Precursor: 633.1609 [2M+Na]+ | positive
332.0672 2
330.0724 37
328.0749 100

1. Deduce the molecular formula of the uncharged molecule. C13H20ClNO3S
2. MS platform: Bruker timsTOF Pro 2
3. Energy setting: 20 eV
4. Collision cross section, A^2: 243.0
